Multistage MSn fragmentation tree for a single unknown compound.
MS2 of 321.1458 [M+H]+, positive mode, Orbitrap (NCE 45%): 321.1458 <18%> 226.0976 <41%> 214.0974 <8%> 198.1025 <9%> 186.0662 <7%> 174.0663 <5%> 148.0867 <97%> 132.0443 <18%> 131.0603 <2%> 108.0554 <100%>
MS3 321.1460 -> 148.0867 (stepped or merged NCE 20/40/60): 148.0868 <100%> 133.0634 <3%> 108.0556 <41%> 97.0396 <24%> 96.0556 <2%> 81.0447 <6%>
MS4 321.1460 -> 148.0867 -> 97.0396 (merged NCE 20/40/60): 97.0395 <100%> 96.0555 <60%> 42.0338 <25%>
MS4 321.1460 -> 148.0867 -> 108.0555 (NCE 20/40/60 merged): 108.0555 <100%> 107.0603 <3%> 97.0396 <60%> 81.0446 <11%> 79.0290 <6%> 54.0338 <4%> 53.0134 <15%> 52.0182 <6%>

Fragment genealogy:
C17H17N6O+ -(C9H7N3O)-> C8H10N3+ -(C3H4)-> C5H6N3+
Formula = C17H16N6O
Smiles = n1cccnc1N1CC(Cn2nc(-c3ccncc3)ccc2=O)C1
